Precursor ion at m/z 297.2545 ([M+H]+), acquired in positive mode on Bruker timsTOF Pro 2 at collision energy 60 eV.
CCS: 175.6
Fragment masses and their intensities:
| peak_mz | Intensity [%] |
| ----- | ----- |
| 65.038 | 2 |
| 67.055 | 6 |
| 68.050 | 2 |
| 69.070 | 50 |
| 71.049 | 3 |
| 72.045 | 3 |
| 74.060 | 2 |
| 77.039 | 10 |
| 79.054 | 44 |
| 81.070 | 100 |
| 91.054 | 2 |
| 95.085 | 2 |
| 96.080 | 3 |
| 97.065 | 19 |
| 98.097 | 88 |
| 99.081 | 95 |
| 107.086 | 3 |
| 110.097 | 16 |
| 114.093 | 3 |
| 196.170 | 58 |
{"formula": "C17H32N2O2", "rdbe": "3", "groups": "amide, secondary amine", "smiles": "CCN(CC)C(=O)C1(NCC2CCOCC2)CCCCC1"}
